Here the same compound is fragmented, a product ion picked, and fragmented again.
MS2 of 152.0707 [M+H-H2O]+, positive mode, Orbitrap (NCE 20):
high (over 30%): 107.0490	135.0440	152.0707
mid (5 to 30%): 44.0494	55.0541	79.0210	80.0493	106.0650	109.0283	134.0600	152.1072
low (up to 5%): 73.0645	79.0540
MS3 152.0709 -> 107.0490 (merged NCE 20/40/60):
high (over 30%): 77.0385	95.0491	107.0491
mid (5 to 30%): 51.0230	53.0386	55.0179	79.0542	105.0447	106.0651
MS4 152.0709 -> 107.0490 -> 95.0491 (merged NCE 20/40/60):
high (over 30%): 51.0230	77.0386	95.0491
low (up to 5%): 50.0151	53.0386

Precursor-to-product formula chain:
C8H10NO2+ -(CH3NO)-> C7H7O+ -(C)-> C6H7O+
Question: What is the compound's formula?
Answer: C8H11NO3
Question: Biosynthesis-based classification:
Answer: Alkaloids; Tyrosine alkaloids; Phenylethylamines
Question: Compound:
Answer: norepinephrine
Question: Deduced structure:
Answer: C(N)C(O)c1ccc(O)c(O)c1
Question: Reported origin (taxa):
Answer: Vicia faba, Portulaca oleracea, Homo sapiens, among others
